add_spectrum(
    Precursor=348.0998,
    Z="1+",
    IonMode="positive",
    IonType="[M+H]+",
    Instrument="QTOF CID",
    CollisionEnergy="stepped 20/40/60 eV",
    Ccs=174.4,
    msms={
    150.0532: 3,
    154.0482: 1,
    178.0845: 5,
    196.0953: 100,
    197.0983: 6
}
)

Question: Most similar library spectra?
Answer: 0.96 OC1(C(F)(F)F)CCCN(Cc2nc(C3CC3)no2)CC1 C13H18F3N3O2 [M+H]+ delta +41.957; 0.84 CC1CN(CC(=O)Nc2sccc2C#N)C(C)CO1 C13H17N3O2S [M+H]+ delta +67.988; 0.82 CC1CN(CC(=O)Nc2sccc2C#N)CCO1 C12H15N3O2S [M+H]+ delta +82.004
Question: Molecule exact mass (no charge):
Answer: 347.0915
Question: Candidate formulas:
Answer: C20H9N7 (+1.7 ppm), C10H22ClN3O6S (+2.1 ppm), C14H16F3N3O2S (+2.9 ppm), C19H14ClN5 (-3.6 ppm), C16H14F5NO2 (-5.6 ppm); 91 CHNOPSFCl formulas within 10 ppm
Question: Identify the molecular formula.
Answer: C14H16F3N3O2S
Question: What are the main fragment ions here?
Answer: 196.0953 C8H13F3NO+, 178.0845 C8H11F3N+
Question: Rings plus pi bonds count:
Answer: 7
Question: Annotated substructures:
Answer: alcohol, tertiary amine, piperidine, thiophene, trifluoromethyl
Question: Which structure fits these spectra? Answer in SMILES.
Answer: CC(c1nc(-c2cccs2)no1)N1CCCC(O)(C(F)(F)F)C1
